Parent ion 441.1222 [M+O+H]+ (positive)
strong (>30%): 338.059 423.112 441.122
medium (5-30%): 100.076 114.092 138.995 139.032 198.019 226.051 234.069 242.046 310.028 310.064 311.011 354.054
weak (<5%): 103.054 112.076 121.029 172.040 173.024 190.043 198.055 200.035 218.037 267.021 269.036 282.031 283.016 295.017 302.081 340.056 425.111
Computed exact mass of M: 424.1190
Assigned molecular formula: C23H21ClN2O4
Write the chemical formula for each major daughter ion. 423.112 C23H20ClN2O4+, 338.059 C19H13ClNO3+, 198.019 C11H4NO3+
Suggested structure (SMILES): O=C1c2oc3ccccc3c(=O)c2C(c2cccc(Cl)c2)N1CCN1CCOCC1
Which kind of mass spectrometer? Bruker timsTOF Pro 2
Energy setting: stepped 20/40/60 eV
Collision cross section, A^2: 203.7
